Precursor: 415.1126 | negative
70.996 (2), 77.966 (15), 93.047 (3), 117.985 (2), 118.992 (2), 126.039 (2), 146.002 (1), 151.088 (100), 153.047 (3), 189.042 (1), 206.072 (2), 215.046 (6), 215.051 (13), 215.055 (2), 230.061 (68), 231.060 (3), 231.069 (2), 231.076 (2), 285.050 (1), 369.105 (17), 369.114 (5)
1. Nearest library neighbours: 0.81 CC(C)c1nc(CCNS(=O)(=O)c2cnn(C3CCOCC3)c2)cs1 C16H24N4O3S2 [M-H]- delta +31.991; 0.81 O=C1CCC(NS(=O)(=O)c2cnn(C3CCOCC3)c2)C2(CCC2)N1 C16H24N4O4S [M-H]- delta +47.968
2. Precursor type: [M+HCOO]-
3. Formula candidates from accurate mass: C11H21F2N6O2PS (-2.3 ppm), C15H22N4O3S2 (+2.9 ppm), C8H22F3N6O3PS (-5.4 ppm); 122 CHNOPSFCl formulas within 10 ppm
4. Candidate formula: C15H22N4O3S2
5. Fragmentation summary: 369.105 C15H21N4O3S2-; 151.088 C8H11N2O-; 77.966 NO2S-
6. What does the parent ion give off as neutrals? CH2O2 (formic acid from the adduct) to 369.105
7. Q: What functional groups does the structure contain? sulfonamide, pyrazole, thiazole
8. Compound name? N-[2-(2-ethyl-1,3-thiazol-4-yl)ethyl]-1-(oxan-4-yl)-1H-pyrazole-4-sulfonamide
9. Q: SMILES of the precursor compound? CCc1nc(CCNS(=O)(=O)c2cnn(C3CCOCC3)c2)cs1
10. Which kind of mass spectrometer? Bruker timsTOF Pro 2
11. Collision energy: 40 eV
12. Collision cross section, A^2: 199.3
